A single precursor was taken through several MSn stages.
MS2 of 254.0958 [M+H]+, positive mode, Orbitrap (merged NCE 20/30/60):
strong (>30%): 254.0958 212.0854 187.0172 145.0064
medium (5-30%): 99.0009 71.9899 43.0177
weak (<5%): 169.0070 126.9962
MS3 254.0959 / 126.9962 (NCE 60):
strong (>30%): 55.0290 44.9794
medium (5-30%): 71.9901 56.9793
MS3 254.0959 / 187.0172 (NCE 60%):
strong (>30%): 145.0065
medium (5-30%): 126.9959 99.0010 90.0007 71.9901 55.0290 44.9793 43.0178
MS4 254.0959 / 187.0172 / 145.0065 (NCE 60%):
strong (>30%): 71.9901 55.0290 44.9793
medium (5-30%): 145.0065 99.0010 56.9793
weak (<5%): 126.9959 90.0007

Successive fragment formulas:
C11H16N3O2S+, minus C7H13NO gives C4H3N2OS+
- Proposed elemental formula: C11H15N3O2S
- Structure, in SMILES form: CC(=O)Nc1nc(C(=O)N2CCCCC2)cs1
